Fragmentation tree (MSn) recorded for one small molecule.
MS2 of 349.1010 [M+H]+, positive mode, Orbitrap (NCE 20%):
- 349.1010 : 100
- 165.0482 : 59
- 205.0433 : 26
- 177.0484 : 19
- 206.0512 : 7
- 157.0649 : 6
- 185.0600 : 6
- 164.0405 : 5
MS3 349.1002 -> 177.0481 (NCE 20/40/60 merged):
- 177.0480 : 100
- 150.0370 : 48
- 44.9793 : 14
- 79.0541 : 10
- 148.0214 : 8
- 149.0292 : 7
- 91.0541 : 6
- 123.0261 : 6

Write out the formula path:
C20H17N2O2S+ -(C11H8O2)-> C9H9N2S+
Which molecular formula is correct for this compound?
C20H16N2O2S
Tentative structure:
Cc1cccc2sc(NC(=O)COc3ccc4ccccc4c3)nc12
Compound:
N-(4-methylbenzo[d]thiazol-2-yl)-2-(naphthalen-2-yloxy)acetamide
